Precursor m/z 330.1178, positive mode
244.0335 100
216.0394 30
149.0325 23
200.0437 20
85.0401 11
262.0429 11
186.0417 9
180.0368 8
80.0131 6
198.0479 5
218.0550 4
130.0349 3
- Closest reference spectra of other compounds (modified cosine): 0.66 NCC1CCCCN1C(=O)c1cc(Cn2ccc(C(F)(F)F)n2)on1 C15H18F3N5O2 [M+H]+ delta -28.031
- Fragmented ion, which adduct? [M+H]+
- Monoisotopic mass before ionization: 329.1100
- Provide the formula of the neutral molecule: C13H14F3N5O2
- Key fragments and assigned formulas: 244.0335 C9H5F3N3O2+; 216.0394 C8H5F3N3O+; 149.0325 C5H4F3N2+
- Which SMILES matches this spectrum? NC1CCN(C(=O)c2cc(Cn3ccc(C(F)(F)F)n3)on2)C1
- Molecule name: 1-(5-{[3-(trifluoromethyl)-1H-pyrazol-1-yl]methyl}-1,2-oxazole-3-carbonyl)pyrrolidin-3-amine
- Instrument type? Bruker timsTOF Pro 2
- Energy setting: 40 eV
- CCS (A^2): 171.6
